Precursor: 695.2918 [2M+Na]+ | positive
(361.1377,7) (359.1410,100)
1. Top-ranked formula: C17H24N2O3S
2. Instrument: Bruker timsTOF Pro 2
3. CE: 40 eV
4. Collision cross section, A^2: 256.5
